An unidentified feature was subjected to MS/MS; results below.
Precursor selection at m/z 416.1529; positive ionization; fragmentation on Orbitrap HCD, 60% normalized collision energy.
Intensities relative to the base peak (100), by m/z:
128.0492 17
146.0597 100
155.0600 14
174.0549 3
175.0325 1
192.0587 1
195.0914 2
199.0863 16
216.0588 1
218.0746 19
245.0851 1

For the [M+H]+ case the neutral comes to 416.1529 - 1.0073 = 415.1456 Da.
Elemental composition C23H21N5OS (-2.5 ppm, RDBE 16), picked from 73 formulas within 5 ppm.
Product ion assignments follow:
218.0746 C11H12N3S+, loss of C12H10N2O
199.0863 C12H11N2O+, loss of C11H11N3S
155.0600 C10H7N2+, loss of C13H15N3OS
128.0492 C9H6N+, loss of C14H16N4OS
Putative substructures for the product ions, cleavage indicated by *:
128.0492 *c1ccc2ccccc2n1
Which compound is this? 2-{4-[5-(4-METHYL-1,3-THIAZOL-2-YL)PYRIDIN-2-YL]PIPERAZINE-1-CARBONYL}QUINOLINE, C23H21N5OS, SMILES C1CN(c2ccc(-c3nc(C)cs3)cn2)CCN1C(=O)c1ccc2ccccc2n1.
